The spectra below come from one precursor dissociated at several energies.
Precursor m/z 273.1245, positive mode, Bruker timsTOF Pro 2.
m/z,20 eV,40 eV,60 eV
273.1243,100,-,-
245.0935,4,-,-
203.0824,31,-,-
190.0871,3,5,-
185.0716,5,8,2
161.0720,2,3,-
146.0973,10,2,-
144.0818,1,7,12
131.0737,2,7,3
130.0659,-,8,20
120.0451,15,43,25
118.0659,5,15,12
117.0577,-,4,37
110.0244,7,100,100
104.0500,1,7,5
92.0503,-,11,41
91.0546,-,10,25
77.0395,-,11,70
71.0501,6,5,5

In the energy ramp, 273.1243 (C15H17N2O3+) starts as the base peak and 110.0244 (C5H4NO2+) ends as it.
{"adduct": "[M+H]+", "formula": "C15H16N2O3", "smiles": "Cc1cc(C(=O)N(c2ccccc2)C2CCOC2)no1", "name": "5-methyl-N-(oxolan-3-yl)-N-phenyl-1,2-oxazole-3-carboxamide"}
